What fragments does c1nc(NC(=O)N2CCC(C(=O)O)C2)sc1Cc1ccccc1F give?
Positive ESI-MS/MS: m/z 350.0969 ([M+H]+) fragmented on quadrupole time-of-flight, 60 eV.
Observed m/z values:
strong (30-100%): 109.0452 [C7H6F+]
medium (5-30%): 70.0654 [C4H8N+],83.0294,85.9697,98.0605 [C5H8NO+],133.0456,153.0169,165.0175,209.0546 [C10H10FN2S+],235.0344 [C11H8FN2OS+]
weak (0-5%): 68.0498 [C4H6N+],69.0339 [C4H5O+],96.0447 [C5H6NO+],111.0017,138.9969,148.0556
